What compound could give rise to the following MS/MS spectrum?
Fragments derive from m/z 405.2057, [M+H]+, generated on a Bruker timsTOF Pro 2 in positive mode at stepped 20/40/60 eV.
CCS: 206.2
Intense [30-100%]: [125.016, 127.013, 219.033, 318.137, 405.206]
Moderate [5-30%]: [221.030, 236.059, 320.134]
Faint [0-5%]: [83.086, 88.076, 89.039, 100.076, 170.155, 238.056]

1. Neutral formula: C21H29ClN4O2
2. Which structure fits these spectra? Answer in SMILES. c1nn(Cc2ccccc2Cl)cc1C(=O)NCC(CC(C)C)N1CCOCC1
